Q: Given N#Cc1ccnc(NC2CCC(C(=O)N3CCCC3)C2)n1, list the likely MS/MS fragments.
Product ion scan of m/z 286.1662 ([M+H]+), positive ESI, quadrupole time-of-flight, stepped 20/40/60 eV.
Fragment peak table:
(67.0542,8)
(72.0808,38)
(94.0402,20)
(98.0603,52)
(104.0246,3)
(121.0513,100)
(133.0511,12)
(166.1230,39)
(187.0979,29)
(215.0930,100)
(286.1665,84)
CCS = 167.2
